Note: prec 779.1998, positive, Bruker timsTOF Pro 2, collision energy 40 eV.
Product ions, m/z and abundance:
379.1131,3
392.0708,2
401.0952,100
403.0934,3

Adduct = [2M+Na]+
Formula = C18H19FN2O4S
Precursor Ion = C36H38F2N4NaO8S2+
